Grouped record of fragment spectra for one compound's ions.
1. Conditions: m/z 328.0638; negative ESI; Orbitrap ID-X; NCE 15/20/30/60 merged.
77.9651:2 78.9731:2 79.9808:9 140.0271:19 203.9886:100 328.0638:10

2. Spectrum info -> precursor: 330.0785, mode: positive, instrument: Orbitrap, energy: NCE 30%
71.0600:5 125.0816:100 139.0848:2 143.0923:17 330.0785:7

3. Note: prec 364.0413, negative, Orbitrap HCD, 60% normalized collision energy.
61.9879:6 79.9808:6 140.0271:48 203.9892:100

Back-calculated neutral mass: 329.0711 from 328.0638 as [M-H]-, 329.0712 from 330.0785 as [M+H]+, 329.0719 from 364.0413 as [M+Cl]-.
Write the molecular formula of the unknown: C12H16ClN5O2S. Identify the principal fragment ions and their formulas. from the [M+Cl]- precursor, 203.9892 C7H7ClNO2S-; 79.9808 H2NO2S-. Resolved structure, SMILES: Cc1cc(S(=O)(=O)NCc2nc(N(C)C)n[nH]2)ccc1Cl.
